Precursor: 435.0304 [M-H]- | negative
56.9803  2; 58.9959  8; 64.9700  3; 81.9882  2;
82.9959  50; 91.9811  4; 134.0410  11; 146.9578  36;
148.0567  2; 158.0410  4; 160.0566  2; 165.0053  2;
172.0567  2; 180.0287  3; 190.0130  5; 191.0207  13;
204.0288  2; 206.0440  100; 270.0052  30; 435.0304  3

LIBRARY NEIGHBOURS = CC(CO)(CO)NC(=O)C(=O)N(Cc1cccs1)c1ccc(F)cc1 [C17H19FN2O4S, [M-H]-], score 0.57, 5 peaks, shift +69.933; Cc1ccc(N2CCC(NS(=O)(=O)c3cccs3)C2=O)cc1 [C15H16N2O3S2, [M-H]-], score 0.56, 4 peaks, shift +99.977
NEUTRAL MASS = 436.0385
FORMULA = C19H17FN2O3S3
RDBE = 12
SMILES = CSc1cccc(NC(=O)c2sccc2S(=O)(=O)N(C)c2ccc(F)cc2)c1
INSTRUMENT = Orbitrap ID-X, MSn scans merged into one pseudo-MS2
COLLISION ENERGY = NCE 15/20/40/60 merged
